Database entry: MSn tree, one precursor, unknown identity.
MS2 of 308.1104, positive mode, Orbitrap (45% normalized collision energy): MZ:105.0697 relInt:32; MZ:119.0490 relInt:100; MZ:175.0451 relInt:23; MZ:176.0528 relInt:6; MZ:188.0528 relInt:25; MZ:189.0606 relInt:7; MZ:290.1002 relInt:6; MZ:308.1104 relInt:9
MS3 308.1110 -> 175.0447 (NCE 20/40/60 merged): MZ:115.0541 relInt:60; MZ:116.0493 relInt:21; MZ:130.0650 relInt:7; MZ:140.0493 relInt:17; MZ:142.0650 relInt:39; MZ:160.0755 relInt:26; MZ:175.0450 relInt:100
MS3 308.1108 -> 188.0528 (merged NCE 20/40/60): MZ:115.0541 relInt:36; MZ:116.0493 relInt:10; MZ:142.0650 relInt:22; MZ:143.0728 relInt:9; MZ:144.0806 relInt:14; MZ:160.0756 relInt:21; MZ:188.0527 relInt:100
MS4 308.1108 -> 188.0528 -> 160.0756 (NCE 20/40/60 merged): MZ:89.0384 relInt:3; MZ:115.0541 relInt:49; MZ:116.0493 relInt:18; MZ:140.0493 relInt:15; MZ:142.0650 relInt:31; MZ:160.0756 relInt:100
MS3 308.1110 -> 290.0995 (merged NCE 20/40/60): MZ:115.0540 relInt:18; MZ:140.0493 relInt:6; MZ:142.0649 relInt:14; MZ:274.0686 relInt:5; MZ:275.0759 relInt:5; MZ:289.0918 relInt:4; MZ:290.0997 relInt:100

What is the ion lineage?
C19H18NOS+ -(C9H9O)-> C10H9NS+
C19H18NOS+ -(C8H8O)-> C11H10NS+
C19H18NOS+ -(H2O)-> C19H16NS+
adduct: [M+H]+
formula: C19H17NOS
smiles: Cc1ccc(C(=O)CSc2cc(C)c3ccccc3n2)cc1
name: 1-(4-methylphenyl)-2-[(4-methyl-2-quinolinyl)sulfanyl]ethanone
